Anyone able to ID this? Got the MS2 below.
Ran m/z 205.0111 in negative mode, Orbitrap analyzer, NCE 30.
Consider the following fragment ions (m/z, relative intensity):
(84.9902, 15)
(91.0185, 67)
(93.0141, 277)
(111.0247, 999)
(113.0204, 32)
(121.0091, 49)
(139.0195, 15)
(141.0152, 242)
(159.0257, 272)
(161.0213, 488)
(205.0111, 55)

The [M-H]- assignment implies a neutral mass of 205.0111 + 1.0073 = 206.0184 Da.
Candidates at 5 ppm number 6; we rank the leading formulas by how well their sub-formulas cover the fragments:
C8H5F3O3 -3.4 ppm, 89%
C11H4F2O2 +2.1 ppm, 27%
C6H2N6O3 -2.2 ppm, 20%
C6H10N2O2S2 0.0 ppm, 3%
Since C8H5F3O3 explains more fragment intensity than any rival, it was chosen (-3.4 ppm, RDBE 5).
Consistent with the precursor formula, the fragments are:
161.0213 C7H4F3O-, loss of carbon dioxide (CO2)
141.0152 C7H3F2O-, loss of CHFO2
121.0091 C7H2FO-, loss of CH2F2O2
113.0204 C6H3F2-, loss of C2HFO3
111.0247 C6H4FO-, loss of C2F2O2
93.0141 C6H2F-, loss of C2H2F2O3
91.0185 C6H3O-, loss of C2HF3O2
Interpreted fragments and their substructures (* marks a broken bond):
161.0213 *c1ccc(OC(F)F)c(F)c1
121.0091 *C(=O)c1ccc(*)c(F)c1
111.0247 *Oc1ccc(*)cc1F
93.0141 *c1ccc(*)c(F)c1
These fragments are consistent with 4-(difluoromethoxy)-3-fluorobenzoic acid, C8H5F3O3 (O=C(O)c1ccc(OC(F)F)c(F)c1).
